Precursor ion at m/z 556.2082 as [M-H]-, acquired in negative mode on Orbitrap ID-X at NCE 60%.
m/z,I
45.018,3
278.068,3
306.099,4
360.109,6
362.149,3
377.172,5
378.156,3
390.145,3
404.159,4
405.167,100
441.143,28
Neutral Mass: 557.2153
Candidate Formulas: C26H32ClN7O5 (+0.2 ppm), C32H32FN3O3S (+1.1 ppm), C20H41ClN7O3PS2 (+2.9 ppm); 226 CHNOPSFCl formulas within 5 ppm
Formula: C26H32ClN7O5
Groups: amide; methoxy; aniline nitrogen; benzene ring; pyridine; piperidine; pyrimidine
Smiles: CNC(=O)COc1cc2cc(Nc3nc(N4CCC(C(=O)N(C)C)CC4)ncc3Cl)cc(OC)c2n(C)c1=O
